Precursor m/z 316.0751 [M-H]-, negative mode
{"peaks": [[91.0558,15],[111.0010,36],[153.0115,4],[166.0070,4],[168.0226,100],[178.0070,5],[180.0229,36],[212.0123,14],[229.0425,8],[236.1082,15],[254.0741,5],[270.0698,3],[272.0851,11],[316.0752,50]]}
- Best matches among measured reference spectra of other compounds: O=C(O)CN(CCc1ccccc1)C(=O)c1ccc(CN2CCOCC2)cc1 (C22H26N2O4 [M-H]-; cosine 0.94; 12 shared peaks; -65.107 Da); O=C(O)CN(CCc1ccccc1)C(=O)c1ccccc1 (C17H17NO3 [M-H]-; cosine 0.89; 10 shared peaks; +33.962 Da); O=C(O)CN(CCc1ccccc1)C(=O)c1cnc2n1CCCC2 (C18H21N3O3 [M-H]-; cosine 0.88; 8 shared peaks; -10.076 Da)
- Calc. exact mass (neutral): 317.0819
- Possible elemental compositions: C17H16ClNO3 (+1.6 ppm), C16H16NO4P (+2.2 ppm), C10H12F5N3O3 (+7.9 ppm), C15H15ClF3NO (+9.3 ppm); 61 CHNOPSFCl formulas within 10 ppm
- Molecular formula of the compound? C17H16ClNO3
- What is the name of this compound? 2-[1-(4-chlorophenyl)-N-(2-phenylethyl)formamido]acetic acid
- Deduced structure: O=C(O)CN(CCc1ccccc1)C(=O)c1ccc(Cl)cc1
- MS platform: Bruker timsTOF Pro 2
- Collision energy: stepped 20/40/60 eV
- Collision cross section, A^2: 178.7
